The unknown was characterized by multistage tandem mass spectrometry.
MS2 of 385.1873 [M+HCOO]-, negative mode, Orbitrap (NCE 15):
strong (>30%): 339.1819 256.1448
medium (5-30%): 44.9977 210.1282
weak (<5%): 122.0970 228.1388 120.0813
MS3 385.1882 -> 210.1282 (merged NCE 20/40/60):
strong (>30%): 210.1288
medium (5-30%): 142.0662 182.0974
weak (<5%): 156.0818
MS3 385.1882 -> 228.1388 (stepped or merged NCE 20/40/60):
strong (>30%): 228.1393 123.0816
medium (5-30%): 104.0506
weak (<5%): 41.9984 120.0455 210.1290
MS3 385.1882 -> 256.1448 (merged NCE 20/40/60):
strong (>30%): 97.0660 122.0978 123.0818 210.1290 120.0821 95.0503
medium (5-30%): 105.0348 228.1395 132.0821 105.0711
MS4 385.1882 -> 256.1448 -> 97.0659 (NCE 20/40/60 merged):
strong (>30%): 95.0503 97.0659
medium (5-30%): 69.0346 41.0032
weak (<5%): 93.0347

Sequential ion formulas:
C20H25N4O4- -(C5H7NO3)-> C15H18N3O- -(C9H9N3)-> C6H9O-
1. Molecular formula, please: C19H24N4O2
2. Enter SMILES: O=C(NC1CC1)C(c1ccccc1)n1cc(C2(O)CCCCC2)nn1
